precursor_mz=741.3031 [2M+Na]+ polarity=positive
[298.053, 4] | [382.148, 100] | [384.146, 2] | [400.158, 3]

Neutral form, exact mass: 359.1567. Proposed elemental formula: C17H26FNO4S. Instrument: Bruker timsTOF Pro 2. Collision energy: 20/40/60 eV combined. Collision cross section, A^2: 285.5.
